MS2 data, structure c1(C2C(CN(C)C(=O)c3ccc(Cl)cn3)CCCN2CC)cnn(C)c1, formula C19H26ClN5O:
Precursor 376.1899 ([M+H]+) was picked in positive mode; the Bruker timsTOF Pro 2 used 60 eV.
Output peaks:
76.0188:4 [C5H2N+],93.0574:3 [C6H7N+],94.0656:9 [C6H8N+],95.0612:45 [C5H7N2+],106.0659:4 [C7H8N+],107.0733:5 [C7H9N+],108.0813:10 [C7H10N+],111.9951:100 [C5H3ClN+],119.0607:6 [C7H7N2+],120.0684:8 [C7H8N2+],135.0923:20 [C8H11N2+],139.9903:27 [C6H3ClNO+]
Collision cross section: 191.2
